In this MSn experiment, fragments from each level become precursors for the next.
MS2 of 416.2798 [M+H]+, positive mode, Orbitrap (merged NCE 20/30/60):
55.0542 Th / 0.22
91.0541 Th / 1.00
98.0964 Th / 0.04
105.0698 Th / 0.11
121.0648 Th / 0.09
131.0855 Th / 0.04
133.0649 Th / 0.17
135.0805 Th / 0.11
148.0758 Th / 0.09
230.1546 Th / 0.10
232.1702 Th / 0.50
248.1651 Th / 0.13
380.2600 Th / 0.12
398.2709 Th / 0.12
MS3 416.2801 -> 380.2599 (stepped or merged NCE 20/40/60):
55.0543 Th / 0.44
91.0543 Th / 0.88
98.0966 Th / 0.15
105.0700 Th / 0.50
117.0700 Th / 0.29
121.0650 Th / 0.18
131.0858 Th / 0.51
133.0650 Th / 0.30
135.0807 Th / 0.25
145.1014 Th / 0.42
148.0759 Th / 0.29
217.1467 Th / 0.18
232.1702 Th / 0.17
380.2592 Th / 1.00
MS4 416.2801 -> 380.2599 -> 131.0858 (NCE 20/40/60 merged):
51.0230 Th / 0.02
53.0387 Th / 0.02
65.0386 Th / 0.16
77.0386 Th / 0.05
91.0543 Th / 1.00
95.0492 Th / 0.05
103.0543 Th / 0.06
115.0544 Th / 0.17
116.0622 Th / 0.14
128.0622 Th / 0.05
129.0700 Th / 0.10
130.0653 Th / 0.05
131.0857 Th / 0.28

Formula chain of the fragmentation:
C25H38NO4+ -(H4O2)-> C25H34NO2+ -(C15H23NO2)-> C10H11+
formula: C25H37NO4
class: Benzenoids > Benzene and substituted derivatives > Benzyl alcohols
name: salmeterol
smiles: OCc1cc(C(O)CNCCCCCCOCCCCc2ccccc2)ccc1O
